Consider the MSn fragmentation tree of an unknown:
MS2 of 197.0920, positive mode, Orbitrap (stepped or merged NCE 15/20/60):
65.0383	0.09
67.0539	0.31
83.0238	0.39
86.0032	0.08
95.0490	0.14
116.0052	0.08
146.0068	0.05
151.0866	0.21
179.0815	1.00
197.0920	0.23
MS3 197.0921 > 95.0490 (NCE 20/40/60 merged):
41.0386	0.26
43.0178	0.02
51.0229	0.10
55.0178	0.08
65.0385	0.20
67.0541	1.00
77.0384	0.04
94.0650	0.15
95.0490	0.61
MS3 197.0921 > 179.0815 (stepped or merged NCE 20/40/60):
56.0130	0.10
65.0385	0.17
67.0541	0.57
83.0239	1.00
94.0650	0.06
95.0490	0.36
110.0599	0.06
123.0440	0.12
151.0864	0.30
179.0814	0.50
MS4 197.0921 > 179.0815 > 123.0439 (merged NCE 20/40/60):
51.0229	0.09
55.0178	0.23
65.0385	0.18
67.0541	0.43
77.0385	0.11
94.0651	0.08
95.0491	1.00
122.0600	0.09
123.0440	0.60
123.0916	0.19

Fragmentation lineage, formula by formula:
C9H13N2O3+ -(C3H6N2O2)-> C6H7O+
C9H13N2O3+ -(H2O)-> C9H11N2O2+ -(C2H4N2)-> C7H7O2+
- What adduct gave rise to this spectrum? [M+H]+
- Molecular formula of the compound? C9H12N2O3
- Proposed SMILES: Cc1noc(C2C(C(=O)O)C2(C)C)n1
